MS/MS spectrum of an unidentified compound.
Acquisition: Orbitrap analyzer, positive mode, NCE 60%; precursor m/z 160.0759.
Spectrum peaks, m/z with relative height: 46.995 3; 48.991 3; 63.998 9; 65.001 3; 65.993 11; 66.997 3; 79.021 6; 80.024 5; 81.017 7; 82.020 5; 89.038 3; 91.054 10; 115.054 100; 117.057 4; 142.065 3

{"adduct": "[M+H]+", "formula": "C10H9NO", "smiles": "NC=C1Cc2ccccc2C1=O", "name": "Drinidene"}
